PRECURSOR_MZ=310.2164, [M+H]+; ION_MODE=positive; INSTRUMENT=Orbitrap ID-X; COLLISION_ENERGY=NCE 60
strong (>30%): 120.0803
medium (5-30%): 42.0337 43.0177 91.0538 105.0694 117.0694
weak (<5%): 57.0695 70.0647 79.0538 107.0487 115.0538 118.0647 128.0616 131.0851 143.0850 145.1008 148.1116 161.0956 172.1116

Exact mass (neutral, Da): 309.2093. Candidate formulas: C21H27NO (-0.5 ppm), C13H29ClFN5 (-1.4 ppm), C13H31N3O3S (+1.7 ppm), C18H28FNO2 (-4.2 ppm), C14H24FN7 (+4.5 ppm); 7 CHNOPSFCl formulas within 5 ppm. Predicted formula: C21H27NO. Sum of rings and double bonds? 9. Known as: 1,3,4,5-tetramethyl-2,6-diphenylpiperidin-4-ol. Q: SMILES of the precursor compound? CC1C(c2ccccc2)N(C)C(c2ccccc2)C(C)C1(C)O.
